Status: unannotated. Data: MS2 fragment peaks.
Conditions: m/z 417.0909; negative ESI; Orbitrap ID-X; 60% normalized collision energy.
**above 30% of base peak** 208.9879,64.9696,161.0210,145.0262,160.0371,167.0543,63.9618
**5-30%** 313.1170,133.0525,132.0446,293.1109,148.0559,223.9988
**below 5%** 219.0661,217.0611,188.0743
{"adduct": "[M-H]-", "precursor_ion": "C18H20F3N2O2S2-", "fragments": "145.0262 C7H4F3-; 64.9696 HO2S-; 63.9618 O2S-", "formula": "C18H21F3N2O2S2", "groups": "tertiary amine; sulfonamide; benzene ring; piperidine; thiophene; trifluoromethyl", "smiles": "O=S(=O)(NCCN1CCC(c2cccs2)CC1)c1ccc(C(F)(F)F)cc1"}
